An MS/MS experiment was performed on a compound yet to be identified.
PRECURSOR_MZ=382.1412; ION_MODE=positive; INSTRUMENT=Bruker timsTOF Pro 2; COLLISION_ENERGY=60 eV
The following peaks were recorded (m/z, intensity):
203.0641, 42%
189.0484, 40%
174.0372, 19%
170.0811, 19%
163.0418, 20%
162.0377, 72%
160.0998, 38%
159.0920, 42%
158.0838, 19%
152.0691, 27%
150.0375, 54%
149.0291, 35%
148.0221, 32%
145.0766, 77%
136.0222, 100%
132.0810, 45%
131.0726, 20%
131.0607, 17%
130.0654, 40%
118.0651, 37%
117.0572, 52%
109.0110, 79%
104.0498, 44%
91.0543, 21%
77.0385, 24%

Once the [M+H]+ adduct is accounted for, M = 382.1412 - 1.0073 = 381.1339 Da.
Formula: C15H22F3N3O3S, +1.4 ppm, RDBE 5 (one of 111 candidates at 10 ppm).
Interpreting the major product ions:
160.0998 C10H12N2+, loss of C5H11F3NO3S
159.0920 C10H11N2+, loss of C5H12F3NO3S
150.0375 C8H8NS+, loss of C7H15F3N2O3
149.0291 C8H7NS+, loss of C7H16F3N2O3
132.0810 C9H10N+, loss of C6H13F3N2O3S
130.0654 C9H8N+, loss of C6H15F3N2O3S
118.0651 C8H8N+, loss of C7H15F3N2O3S
117.0572 C8H7N+, loss of C7H16F3N2O3S
104.0498 C7H6N+, loss of C8H17F3N2O3S
Candidate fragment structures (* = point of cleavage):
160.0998 *c1ccccc1N1CCN(*)CC1
159.0920 *c1ccccc1N1CCN(*)CC1
Answer: C15H22F3N3O3S, CNS(=O)(=O)c1ccccc1N1CCN(CC(O)CC(F)(F)F)CC1
